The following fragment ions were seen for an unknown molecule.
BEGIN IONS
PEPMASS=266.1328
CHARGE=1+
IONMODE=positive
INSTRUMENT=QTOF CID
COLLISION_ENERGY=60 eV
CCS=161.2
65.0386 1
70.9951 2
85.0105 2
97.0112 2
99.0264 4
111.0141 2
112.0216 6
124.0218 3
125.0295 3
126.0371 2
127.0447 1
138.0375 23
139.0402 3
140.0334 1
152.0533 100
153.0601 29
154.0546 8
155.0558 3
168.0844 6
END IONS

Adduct [M+H]+ -> M = 266.1328 - 1.0073 = 265.1255 Da
15 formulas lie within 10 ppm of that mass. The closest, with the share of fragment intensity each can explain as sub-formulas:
C10H20FN3O2S -1.9 ppm, 15%
C13H19N3OS +2.4 ppm, 78%
C11H24NO2PS -3.8 ppm, 19%
C10H17F2N3O3 +6.5 ppm, 19%
Most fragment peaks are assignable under C13H19N3OS, so it is kept (+2.4 ppm, RDBE 6).
Working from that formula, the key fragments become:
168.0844 C9H14NS+, loss of C4H6N2O
152.0533 C8H10NS+, loss of C5H10N2O
138.0375 C7H8NS+, loss of C6H12N2O
125.0295 C6H7NS+, loss of C7H13N2O
124.0218 C6H6NS+, loss of C7H14N2O
112.0216 C5H6NS+, loss of C8H14N2O
The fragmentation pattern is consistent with C#CCNC(=O)NC(C)c1nc(C(C)(C)C)cs1, formula C13H19N3OS.
